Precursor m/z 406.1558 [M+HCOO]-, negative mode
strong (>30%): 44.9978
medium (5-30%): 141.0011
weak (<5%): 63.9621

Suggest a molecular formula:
C17H23N5O2S
Inferred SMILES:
O=C(CC1CCN(c2nnc(-c3ccon3)s2)CC1)NC1CCCC1
Which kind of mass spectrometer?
Orbitrap ID-X
Collision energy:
NCE 60
